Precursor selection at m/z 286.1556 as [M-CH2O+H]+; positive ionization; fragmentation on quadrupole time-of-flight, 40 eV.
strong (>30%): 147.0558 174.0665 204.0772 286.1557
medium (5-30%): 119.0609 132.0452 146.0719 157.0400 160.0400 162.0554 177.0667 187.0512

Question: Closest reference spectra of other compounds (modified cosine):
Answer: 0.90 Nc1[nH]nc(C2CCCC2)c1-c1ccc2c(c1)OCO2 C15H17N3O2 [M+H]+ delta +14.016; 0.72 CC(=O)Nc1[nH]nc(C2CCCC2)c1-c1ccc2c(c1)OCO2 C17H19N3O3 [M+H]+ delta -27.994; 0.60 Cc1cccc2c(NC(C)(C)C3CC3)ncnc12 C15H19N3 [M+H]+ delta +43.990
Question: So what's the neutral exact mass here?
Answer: 315.1583
Question: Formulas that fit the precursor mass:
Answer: C12H24F3N3OS (-1.0 ppm), C17H21N3O3 (+1.9 ppm), C15H26NO4P (-3.4 ppm), C9H25N5O5S (+4.0 ppm), C8H26N7O2PS (-5.5 ppm); 34 CHNOPSFCl formulas within 10 ppm
Question: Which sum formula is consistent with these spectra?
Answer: C17H21N3O3
Question: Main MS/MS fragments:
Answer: 204.0772 C10H10N3O2+, 174.0665 C9H8N3O+, 146.0719 C8H8N3+
Question: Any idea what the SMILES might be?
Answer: O=C(Nc1nc2ccccc2n1CC1CC1)C1(OC)CCOC1
